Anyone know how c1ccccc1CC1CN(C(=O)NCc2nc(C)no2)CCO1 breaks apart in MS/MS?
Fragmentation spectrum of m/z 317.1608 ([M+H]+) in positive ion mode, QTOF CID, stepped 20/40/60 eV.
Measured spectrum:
big peaks | 117.0702 [C9H9+], 204.1025 [C12H14NO2+], 91.0543 [C7H7+], 115.0546 [C9H7+], 178.1232 [C11H16NO+]
mid-size peaks | 186.0920 [C12H12NO+], 317.1606 [C16H21N4O3+]
